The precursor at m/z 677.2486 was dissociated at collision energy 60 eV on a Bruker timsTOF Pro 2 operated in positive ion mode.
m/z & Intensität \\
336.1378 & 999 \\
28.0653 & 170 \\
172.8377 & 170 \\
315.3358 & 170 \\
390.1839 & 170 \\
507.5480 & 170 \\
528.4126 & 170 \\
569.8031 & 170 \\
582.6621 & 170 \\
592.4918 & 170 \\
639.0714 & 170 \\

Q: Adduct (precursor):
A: [2M+Na]+
Q: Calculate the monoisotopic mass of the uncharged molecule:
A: 327.1282
Q: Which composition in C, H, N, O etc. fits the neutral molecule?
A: C16H19F2NO4
